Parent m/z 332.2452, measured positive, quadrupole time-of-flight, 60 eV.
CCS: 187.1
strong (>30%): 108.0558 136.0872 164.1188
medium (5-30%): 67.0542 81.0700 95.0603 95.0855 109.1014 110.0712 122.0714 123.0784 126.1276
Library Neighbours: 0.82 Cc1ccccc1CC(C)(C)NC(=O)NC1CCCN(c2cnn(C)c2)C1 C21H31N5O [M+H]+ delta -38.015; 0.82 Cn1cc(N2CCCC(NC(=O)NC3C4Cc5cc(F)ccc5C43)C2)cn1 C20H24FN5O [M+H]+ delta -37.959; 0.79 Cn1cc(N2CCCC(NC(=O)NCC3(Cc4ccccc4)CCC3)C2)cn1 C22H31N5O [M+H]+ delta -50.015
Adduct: [M+H]+
Candidate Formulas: C18H29N5O (+2.2 ppm), C18H37NS2 (+3.6 ppm), C13H29F4N5 (+6.1 ppm), C17H33NO5 (+6.2 ppm), C15H33N5OS (-8.0 ppm); 8 CHNOPSFCl formulas within 10 ppm
Formula: C18H29N5O
Fragments: 164.1188 C9H14N3+; 136.0872 C7H10N3+; 108.0558 C5H6N3+
Smiles: O=C(NC1CCCN(c2cnn(C)c2)C1)N1CC2CCCCC2C1
Name: N-[1-(1-methyl-1H-pyrazol-4-yl)piperidin-3-yl]-octahydro-1H-isoindole-2-carboxamide
